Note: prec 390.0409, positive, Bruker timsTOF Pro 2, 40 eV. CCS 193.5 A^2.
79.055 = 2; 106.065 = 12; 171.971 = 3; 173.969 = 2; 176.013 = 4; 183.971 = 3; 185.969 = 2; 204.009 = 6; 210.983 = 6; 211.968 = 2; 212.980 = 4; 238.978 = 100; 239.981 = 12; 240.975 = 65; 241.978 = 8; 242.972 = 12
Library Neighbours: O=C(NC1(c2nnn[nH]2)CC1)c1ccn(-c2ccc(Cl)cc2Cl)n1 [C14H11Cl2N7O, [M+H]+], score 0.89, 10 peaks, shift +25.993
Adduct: [M+H]+
Candidate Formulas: C18H13Cl2N3O3 (+0.6 ppm), C15H14Cl2FN3O4 (-2.4 ppm), C9H16F4NO7PS (+3.9 ppm), C16H9ClF5N3O (-4.6 ppm), C16H14ClF2NO4S (+9.3 ppm); 195 CHNOPSFCl formulas within 10 ppm
Formula: C18H13Cl2N3O3
Smiles: O=C(NC(C(=O)O)c1ccccc1)c1cnn(-c2ccc(Cl)cc2Cl)c1
